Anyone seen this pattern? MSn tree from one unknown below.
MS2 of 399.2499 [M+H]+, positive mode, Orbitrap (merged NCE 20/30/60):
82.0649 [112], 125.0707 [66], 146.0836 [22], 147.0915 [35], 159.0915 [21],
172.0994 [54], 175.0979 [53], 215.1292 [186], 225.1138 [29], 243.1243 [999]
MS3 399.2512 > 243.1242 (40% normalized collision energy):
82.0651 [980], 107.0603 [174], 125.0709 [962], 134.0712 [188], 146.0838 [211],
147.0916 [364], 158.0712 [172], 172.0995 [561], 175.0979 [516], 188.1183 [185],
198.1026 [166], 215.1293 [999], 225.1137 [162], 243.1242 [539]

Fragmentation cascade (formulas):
C21H31N6O2+ -(C8H16N2O)-> C13H15N4O+
{"formula": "C21H30N6O2", "smiles": "CC(=O)N1CCC(CN(C)C(=O)c2cn(-c3nc(C)cc(C)n3)nc2C(C)C)C1"}
